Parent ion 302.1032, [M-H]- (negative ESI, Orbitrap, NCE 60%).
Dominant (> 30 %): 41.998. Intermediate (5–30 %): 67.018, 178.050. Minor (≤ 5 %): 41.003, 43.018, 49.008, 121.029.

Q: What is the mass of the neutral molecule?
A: 303.1107
Q: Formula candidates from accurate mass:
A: C14H19F2NO2S (+0.1 ppm), C16H17NO5 (-0.6 ppm), C11H20F3NO3S (-3.7 ppm); 19 CHNOPSFCl formulas within 5 ppm
Q: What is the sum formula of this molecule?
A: C16H17NO5
Q: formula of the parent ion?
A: C16H16NO5-
Q: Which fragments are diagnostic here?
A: 41.998 = cyanate
Q: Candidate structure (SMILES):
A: COC(=O)c1ccc(C(=O)NCCC(O)c2ccco2)cc1
